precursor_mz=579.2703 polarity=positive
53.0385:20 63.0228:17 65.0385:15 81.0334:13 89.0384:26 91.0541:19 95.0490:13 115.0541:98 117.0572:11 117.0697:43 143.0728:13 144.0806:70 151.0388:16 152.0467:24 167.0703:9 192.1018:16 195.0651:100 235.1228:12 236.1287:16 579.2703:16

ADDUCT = [M+H]+
FORMULA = C32H38N2O8
FRAGMENTS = 195.0651 C10H11O4+; 152.0467 C8H8O3+; 144.0806 C10H10N+; 115.0541 C9H7+; 89.0384 C7H5+
CLASS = Alkaloids and derivatives > Yohimbine alkaloids
NAME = Deserpidine
SMILES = O(C(=O)c1cc(OC)c(OC)c(OC)c1)C1CC2CN3CCc4c([nH]c5ccccc45)C3CC2C(C(=O)OC)C1OC
MAIN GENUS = Rauvolfia
INSTRUMENT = Orbitrap ID-X, MSn scans merged into one pseudo-MS2
COLLISION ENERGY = merged NCE 20/40/45/60
